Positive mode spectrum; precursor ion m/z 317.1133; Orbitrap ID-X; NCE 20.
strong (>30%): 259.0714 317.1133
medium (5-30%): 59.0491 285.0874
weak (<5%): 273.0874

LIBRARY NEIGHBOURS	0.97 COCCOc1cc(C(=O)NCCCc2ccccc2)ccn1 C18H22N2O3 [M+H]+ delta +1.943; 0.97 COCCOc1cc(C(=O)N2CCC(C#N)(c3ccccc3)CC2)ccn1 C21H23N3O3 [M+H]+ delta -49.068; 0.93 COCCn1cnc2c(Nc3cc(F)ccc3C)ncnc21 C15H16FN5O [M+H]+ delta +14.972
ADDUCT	[M+H]+
FORMULA	C16H16N2O5
NEUTRAL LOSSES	CH4O (methanol) to 285.0874
SMILES	COCCOc1cc(C(=O)Nc2ccc3c(c2)OCO3)ccn1
